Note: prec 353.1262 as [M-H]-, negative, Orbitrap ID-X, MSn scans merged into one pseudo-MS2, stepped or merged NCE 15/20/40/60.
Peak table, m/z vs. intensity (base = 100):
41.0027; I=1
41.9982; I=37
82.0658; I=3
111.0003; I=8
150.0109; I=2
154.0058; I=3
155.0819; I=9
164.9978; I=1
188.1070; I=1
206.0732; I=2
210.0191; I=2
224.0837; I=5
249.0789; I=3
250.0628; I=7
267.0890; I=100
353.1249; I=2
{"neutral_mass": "354.1346", "fragments": "267.0890 C13H16ClN2O2-; 250.0628 C13H13ClNO2-; 224.0837 C12H15ClNO-; 155.0819 C7H11N2O2-; 111.0003 C6H4Cl-; 41.9982 CNO-", "formula": "C17H23ClN2O4", "groups": "ester, amide, methoxy, benzene ring, aryl chloride", "smiles": "COC(=O)CCNC(=O)C(CC(C)C)NC(=O)c1ccc(Cl)cc1"}
